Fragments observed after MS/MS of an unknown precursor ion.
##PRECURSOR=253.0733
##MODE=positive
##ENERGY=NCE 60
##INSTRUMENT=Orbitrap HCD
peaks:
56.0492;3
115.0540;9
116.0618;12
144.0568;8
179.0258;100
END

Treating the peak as [M+H]+ leaves a neutral of 253.0733 - 1.0073 = 252.0660 Da.
11 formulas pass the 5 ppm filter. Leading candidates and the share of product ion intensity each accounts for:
C7H14Cl2N6 +1.3 ppm, 84%
C11H13N2O3P -1.4 ppm, 100%
C12H13ClN2O2 -2.1 ppm, 100%
C5H12F4N4OS -3.1 ppm, 79%
C7H10F2N4O4 -3.9 ppm, 100%
Both C12H13ClN2O2 and C11H13N2O3P annotate the same product ions, yet the formula is C12H13ClN2O2 (-2.1 ppm, RDBE 7).
How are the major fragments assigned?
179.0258 C10H8ClO+, loss of C2H6N2O
116.0618 C9H8+, loss of C3H6ClN2O2
115.0540 C9H7+, loss of C3H7ClN2O2
56.0492 C3H6N+, loss of C9H8ClNO2
Annotation: CN1C(=O)NC2CC1(C)Oc1ccc(Cl)cc12, C12H13ClN2O2
